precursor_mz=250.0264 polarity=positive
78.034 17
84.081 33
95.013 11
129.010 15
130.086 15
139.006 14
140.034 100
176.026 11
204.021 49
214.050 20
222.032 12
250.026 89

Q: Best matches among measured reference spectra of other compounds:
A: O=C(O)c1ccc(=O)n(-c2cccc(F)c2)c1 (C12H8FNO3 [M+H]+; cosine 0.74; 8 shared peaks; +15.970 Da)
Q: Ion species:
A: [M+H]+
Q: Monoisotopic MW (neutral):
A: 249.0193
Q: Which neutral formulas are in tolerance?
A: C12H8ClNO3 (-0.6 ppm), C7H9Cl2N5O (+2.8 ppm), C13H3F4N (-4.2 ppm); 15 CHNOPSFCl formulas within 5 ppm
Q: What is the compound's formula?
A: C12H8ClNO3
Q: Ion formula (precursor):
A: C12H9ClNO3+
Q: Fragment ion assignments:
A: 214.050 C12H8NO3+; 204.021 C11H7ClNO+; 140.034 C6H6NO3+
Q: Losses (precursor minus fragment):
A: ClH (hydrogen chloride) to 214.050, CH2O2 (formic acid (or H2O + CO)) to 204.021
Q: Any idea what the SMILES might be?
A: O=C(O)c1ccc(=O)n(-c2cccc(Cl)c2)c1
Q: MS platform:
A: Orbitrap ID-X
Q: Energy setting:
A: 45% (normalized)
